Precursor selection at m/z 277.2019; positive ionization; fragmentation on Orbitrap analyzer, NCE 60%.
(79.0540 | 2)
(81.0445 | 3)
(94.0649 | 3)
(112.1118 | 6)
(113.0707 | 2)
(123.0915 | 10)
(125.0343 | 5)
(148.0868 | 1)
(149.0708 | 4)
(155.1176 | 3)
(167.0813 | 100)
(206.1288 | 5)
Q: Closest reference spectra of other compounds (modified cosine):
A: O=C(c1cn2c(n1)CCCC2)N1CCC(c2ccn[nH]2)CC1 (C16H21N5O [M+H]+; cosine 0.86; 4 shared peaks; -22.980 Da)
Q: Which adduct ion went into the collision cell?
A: [M+H]+
Q: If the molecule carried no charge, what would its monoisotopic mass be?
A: 276.1950
Q: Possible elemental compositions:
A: C15H32S2 (+0.3 ppm), C15H24N4O (-1.4 ppm), C14H28O5 (+3.4 ppm), C8H21FN10 (+4.2 ppm)
Q: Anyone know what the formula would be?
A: C15H24N4O
Q: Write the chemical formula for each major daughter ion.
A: 206.1288 C11H16N3O+, 149.0708 C8H9N2O+, 123.0915 C7H11N2+, 112.1118 C7H14N+, 81.0445 C4H5N2+
Q: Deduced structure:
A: CC(CNC(=O)c1ncc2n1CCCC2)N1CCCC1
